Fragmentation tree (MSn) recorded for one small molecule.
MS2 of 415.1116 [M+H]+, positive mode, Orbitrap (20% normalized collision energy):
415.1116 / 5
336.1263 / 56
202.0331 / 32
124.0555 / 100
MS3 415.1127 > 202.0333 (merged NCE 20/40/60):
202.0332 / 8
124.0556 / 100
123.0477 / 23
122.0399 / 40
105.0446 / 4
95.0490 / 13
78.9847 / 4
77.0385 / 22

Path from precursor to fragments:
C21H20FN2O4S+ -(C13H11NO2)-> C8H9FNO2S+
{"formula": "C21H19FN2O4S", "smiles": "CS(=O)(=O)N(CC(=O)Nc1ccc(Oc2ccccc2)cc1)c1ccccc1F", "name": "2-[2-fluoro(methylsulfonyl)anilino]-N-(4-phenoxyphenyl)acetamide"}
